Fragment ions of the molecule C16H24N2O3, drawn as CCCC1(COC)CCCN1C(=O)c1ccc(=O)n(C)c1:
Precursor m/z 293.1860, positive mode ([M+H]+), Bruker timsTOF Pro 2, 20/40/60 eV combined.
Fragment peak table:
strong (>30%): 136.0404 [C7H6NO2+] 293.1864 [C16H25N2O3+]
medium (5-30%): 95.0137 108.0450 [C6H6NO+] 109.0530 [C6H7NO+] 138.0557 [C7H8NO2+] 249.1238 [C13H17N2O3+]
weak (<5%): 80.0510 [C5H6N+] 110.0607 [C6H8NO+] 123.0684 [C7H9NO+] 156.1388 [C9H18NO+] 261.1606 [C15H21N2O2+]
